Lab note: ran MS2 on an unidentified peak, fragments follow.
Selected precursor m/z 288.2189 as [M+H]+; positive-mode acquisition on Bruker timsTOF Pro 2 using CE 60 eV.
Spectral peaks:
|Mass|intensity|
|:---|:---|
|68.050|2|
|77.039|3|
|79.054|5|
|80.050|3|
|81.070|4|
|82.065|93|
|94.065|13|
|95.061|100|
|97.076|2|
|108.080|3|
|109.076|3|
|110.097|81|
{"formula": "C16H25N5", "smiles": "Cc1cc(C)n(CC2CCCCN2Cc2nccn2C)n1", "name": "2-[(3,5-dimethyl-1H-pyrazol-1-yl)methyl]-1-[(1-methyl-1H-imidazol-2-yl)methyl]piperidine"}
